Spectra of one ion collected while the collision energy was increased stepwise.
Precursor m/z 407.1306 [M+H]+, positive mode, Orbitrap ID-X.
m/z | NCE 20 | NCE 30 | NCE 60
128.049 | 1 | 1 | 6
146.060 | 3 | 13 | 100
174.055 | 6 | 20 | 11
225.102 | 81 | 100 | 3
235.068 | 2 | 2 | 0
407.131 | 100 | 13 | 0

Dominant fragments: 225.102 C14H13N2O+
Which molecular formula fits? C22H16F2N4O2
Compound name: 1-{2-[3-(2,4-DIFLUOROPHENYL)-1,2,4-OXADIAZOL-5-YL]PYRROLIDINE-1-CARBONYL}ISOQUINOLINE
Structure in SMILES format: c1c(F)ccc(-c2noc(C3CCCN3C(=O)c3nccc4ccccc34)n2)c1F
